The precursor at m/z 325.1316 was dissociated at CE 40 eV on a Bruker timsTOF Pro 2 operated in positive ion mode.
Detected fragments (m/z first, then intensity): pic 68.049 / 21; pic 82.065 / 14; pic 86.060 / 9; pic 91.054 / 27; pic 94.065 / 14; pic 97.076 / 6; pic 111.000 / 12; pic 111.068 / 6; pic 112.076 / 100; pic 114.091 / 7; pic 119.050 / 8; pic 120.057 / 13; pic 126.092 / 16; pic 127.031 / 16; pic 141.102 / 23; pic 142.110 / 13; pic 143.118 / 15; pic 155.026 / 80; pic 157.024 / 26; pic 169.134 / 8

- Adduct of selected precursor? [M+H]+
- Neutral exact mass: 324.1241
- The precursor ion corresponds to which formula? C16H22ClN2O3+
- Identify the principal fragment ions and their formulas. 155.026 C8H8ClO+; 112.076 C6H10NO+; 91.054 C7H7+
- Identify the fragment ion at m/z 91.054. C7H7+
- Neutral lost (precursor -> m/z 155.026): C8H14N2O2
- Elemental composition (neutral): C16H21ClN2O3
- DBE: 7
- Substructures: amide, tertiary amine, benzene ring, morpholine, pyrrolidine, aryl chloride
- Putative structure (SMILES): CC(Oc1cccc(Cl)c1)C(=O)N1CC2OCCN(C)C2C1
